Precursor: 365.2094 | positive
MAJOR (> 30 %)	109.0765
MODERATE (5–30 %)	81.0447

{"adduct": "[M+H]+", "candidate_formulas": "C20H24N6O (+2.6 ppm), C16H29FN2O6 (+3.2 ppm), C18H34Cl2N2O (-7.4 ppm), C14H28F4N2O4 (+9.9 ppm); 42 CHNOPSFCl formulas within 10 ppm", "formula": "C20H24N6O", "rdbe": "12", "smiles": "CCn1cc(CN2CC3CCCC3(c3nc(-c4cccnc4)no3)C2)cn1", "instrument": "Bruker timsTOF Pro 2", "collision_energy": "40 eV", "ccs": "189.0"}
